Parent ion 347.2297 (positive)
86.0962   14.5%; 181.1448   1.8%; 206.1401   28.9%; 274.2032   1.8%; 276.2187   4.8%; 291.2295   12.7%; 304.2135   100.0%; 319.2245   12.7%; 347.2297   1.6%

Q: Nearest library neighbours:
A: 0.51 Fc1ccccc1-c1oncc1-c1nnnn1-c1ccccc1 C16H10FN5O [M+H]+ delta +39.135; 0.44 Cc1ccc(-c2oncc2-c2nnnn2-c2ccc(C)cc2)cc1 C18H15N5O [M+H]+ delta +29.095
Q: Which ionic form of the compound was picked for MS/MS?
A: [M+H]+
Q: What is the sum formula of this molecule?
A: C16H26N8O
Q: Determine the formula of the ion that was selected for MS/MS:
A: C16H27N8O+
Q: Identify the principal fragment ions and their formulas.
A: 86.0962 C5H12N+
Q: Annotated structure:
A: CCC(C)C(C(=O)Nc1n[nH]c(CCC2CCCC2)n1)n1cnnn1
Q: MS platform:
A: Orbitrap ID-X
Q: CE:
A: NCE 15%
